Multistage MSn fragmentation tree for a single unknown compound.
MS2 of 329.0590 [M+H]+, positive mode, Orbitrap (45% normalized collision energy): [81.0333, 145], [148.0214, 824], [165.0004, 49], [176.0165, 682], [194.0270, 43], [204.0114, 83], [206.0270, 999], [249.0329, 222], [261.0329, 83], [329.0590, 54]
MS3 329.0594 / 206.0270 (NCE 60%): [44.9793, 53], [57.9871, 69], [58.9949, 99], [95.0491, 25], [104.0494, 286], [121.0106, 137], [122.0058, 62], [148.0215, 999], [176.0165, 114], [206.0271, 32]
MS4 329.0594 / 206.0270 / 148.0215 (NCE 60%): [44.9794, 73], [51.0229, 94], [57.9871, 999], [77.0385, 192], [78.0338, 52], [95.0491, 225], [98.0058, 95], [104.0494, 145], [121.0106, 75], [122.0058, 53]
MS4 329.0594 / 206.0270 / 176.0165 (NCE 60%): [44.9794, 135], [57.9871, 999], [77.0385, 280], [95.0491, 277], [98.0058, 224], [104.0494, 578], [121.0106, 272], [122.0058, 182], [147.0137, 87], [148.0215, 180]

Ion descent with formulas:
C16H13N2O4S+, minus C6H5NO2 gives C10H8NO2S+, minus C2H2O2 gives C8H6NS+
C16H13N2O4S+, minus C6H5NO2 gives C10H8NO2S+, minus CH2O gives C9H6NOS+
{"formula": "C16H12N2O4S", "smiles": "O=C(NCc1ccoc1)c1cnc(-c2ccc3c(c2)OCO3)s1"}
